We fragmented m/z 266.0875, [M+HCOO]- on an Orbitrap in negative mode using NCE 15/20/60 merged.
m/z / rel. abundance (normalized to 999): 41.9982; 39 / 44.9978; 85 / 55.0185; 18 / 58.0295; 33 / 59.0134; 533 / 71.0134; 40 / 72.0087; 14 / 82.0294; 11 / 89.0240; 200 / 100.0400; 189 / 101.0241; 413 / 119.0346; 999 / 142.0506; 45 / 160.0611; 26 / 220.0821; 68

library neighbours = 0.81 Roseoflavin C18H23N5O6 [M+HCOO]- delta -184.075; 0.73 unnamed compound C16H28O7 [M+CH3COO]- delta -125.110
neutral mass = 221.0899
formula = C8H15NO6
fragments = 220.0821 C8H14NO6-; 142.0506 C6H8NO3-; 119.0346 C4H7O4-; 101.0241 C4H5O3-; 100.0400 C4H6NO2-; 89.0240 C3H5O3-; 59.0134 C2H3O2-; 44.9978 CHO2-
class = Organic oxygen compounds > Organooxygen compounds > Carbohydrates and carbohydrate conjugates
np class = Carbohydrates > Aminosugars and aminoglycosides
smiles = CC(=O)NC1C(O)OC(CO)C(O)C1O
